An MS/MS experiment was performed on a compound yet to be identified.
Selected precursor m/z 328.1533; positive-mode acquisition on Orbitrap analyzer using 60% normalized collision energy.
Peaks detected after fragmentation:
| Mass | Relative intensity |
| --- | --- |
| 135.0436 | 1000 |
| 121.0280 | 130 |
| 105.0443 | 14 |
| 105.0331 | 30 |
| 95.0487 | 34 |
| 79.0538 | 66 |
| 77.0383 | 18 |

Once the [M+H]+ adduct is accounted for, M = 328.1533 - 1.0073 = 327.1460 Da.
5 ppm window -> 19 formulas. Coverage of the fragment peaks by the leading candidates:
C13H22N5O3P 0.0 ppm, 100%
C14H22ClN5O2 -0.5 ppm, 100%
C12H18FN7O3 +1.6 ppm, 100%
C19H21NO4 -3.2 ppm, 99%
Candidate C19H21NO4 preferred (-3.2 ppm, RDBE 10); candidates such as C13H22N5O3P achieve the same coverage only with more heteroatom kinds.
Can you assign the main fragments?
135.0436 C8H7O2+, loss of C11H15NO2; methylenedioxybenzyl or methoxybenzoyl
121.0280 C7H5O2+, loss of C12H17NO2
105.0331 C7H5O+, loss of C12H17NO3; benzoyl
95.0487 C6H7O+, loss of C13H15NO3
79.0538 C6H7+, loss of C13H15NO4
Substructure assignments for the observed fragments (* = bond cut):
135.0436 *Cc1ccc2c(c1)OCO2
121.0280 *c1ccc2c(c1)OCO2
95.0487 *Oc1ccc(*)cc1
79.0538 *c1ccc(*)cc1
The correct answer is N-(1,3-benzodioxol-5-ylmethyl)-4-butoxybenzamide, C19H21NO4, SMILES CCCCOc1ccc(C(=O)NCc2ccc3c(c2)OCO3)cc1.
